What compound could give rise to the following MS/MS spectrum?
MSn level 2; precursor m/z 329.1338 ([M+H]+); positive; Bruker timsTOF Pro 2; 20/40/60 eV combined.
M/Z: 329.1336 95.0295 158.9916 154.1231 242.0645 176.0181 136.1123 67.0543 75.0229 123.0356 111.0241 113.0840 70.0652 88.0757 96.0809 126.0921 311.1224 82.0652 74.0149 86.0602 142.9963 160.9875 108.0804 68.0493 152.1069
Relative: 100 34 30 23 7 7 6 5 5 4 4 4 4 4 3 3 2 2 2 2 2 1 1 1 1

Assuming [M+H]+, subtracting the adduct gives 329.1338 - 1.0073 = 328.1265 Da for the neutral.
Accurate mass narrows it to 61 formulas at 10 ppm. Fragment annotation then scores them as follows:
C13H15F3N6O +1.8 ppm, 79%
C15H21FN2O3S +2.5 ppm, 94%
C9H22FN6O2PS +5.7 ppm, 94%
Rather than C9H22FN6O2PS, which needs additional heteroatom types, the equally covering C15H21FN2O3S is selected (+2.5 ppm, RDBE 6).
Key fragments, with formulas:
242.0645 C11H13FNO2S+, loss of C4H9NO
176.0181 C6H7FNO2S+, loss of C9H15NO
158.9916 C6H4FO2S+, loss of C9H18N2O
154.1231 C9H16NO+, loss of C6H6FNO2S
136.1123 C9H14N+, loss of C6H8FNO3S
95.0295 C6H4F+, loss of C9H18N2O3S
67.0543 C5H7+, loss of C10H15FN2O3S
Structure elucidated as O=S(=O)(NC1CCCC1N1CCC(O)C1)c1ccccc1F; its formula is C15H21FN2O3S.
